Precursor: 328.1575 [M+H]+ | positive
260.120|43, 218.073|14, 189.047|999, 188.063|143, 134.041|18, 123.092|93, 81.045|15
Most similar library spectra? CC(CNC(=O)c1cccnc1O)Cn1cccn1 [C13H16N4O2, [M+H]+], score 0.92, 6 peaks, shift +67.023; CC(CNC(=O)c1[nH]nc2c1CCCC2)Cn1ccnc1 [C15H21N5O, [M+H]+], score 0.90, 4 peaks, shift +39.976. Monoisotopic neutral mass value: 327.1495. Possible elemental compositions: C14H19F2N5O2 (-1.4 ppm), C17H18FN5O (+2.1 ppm), C12H21N7O2S (+7.6 ppm); 35 CHNOPSFCl formulas within 10 ppm. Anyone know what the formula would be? C17H18FN5O. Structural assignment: CC(CNC(=O)c1ccn(-c2ccc(F)cc2)n1)Cn1cccn1. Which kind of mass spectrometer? Bruker timsTOF Pro 2. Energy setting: 40 eV. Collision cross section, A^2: 180.0.
